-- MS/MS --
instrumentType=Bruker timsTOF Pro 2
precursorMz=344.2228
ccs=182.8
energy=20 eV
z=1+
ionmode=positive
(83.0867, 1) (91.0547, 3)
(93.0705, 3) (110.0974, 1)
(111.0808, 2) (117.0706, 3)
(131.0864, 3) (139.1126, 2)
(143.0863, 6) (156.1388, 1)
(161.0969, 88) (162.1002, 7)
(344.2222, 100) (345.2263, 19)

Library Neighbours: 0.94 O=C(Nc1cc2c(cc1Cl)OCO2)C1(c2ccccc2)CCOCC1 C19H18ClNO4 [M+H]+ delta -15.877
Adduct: [M+H]+
Candidate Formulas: C12H31FN5O3P (+1.9 ppm), C21H29NO3 (+2.3 ppm), C11H27F2N7O3 (+3.4 ppm); 19 CHNOPSFCl formulas within 10 ppm
Formula: C21H29NO3
Fragments: 161.0969 C11H13O+; 143.0863 C11H11+; 131.0864 C10H11+; 93.0705 C7H9+; 91.0547 C7H7+
Smiles: CCOC1CC(NC(=O)C2(c3ccccc3)CCOCC2)C12CCC2
